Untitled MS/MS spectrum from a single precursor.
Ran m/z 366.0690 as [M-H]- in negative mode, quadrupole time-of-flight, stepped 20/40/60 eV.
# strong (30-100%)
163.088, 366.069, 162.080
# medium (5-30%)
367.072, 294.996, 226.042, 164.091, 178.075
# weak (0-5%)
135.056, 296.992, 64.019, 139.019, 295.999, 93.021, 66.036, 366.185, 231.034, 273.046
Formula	C16H18ClN3O3S
Groups	amide, aniline nitrogen, sulfonamide, benzene ring, pyrrolidine, aryl chloride
Smiles	Cc1ccc(NS(=O)(=O)c2c[nH]c(C(=O)N3CCCC3)c2)cc1Cl
